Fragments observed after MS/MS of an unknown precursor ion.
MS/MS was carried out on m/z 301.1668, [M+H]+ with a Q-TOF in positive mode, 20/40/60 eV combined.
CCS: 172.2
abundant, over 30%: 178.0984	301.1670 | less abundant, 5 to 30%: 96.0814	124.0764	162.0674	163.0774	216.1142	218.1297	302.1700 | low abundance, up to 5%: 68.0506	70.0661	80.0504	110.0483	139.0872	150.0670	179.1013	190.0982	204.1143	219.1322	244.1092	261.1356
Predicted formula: C16H20N4O2
Does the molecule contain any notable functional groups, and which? lactam, nitrile
Give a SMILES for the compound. C=CCN1CCC(n2nc(CC)c(CC)c(C#N)c2=O)C1=O
Title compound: 5,6-diethyl-3-oxo-2-[2-oxo-1-(prop-2-en-1-yl)pyrrolidin-3-yl]-2,3-dihydropyridazine-4-carbonitrile
